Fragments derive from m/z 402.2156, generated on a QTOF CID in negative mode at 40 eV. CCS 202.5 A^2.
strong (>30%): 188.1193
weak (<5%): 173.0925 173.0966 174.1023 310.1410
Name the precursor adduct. [M+HCOO]-
Give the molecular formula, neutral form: C19H27N5O2
Proposed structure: Cc1nc2c(c(C)nn2C)c(C)c1CC(=O)NC(C)CN1CCCC1=O
